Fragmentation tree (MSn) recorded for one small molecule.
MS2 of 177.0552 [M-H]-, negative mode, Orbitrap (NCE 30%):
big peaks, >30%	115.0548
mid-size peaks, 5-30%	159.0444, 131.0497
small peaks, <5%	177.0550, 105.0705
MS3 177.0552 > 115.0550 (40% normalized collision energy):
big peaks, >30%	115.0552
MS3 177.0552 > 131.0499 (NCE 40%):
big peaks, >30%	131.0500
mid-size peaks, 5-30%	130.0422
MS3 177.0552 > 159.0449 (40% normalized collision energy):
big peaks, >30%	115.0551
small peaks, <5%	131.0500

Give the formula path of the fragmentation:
C10H9O3- -(CH2O3)-> C9H7-
C10H9O3- -(CH2O2)-> C9H7O-
C10H9O3- -(H2O)-> C10H7O2-
Formula: C10H10O3
Smiles: C1(O)(C(=O)O)Cc2ccccc2C1
